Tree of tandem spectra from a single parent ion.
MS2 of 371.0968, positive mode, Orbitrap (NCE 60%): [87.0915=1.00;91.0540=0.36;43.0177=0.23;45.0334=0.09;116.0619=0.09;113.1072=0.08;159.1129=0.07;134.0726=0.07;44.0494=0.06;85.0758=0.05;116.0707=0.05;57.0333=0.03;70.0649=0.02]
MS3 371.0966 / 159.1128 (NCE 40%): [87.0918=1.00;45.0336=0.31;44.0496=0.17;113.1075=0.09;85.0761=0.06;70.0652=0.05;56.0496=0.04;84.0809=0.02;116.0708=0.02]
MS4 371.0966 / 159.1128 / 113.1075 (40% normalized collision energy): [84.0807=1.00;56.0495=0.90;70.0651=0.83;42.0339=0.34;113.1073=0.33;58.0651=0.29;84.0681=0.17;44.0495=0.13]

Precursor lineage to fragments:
C16H24BrN2O3+, minus C9H9BrO gives C7H15N2O2+, minus CH2O2 gives C6H13N2+
Adduct	[M+H]+
Formula	C16H23BrN2O3
Smiles	CC(O)C(=O)N1CCN(C(C)(CO)c2ccc(Br)cc2)CC1
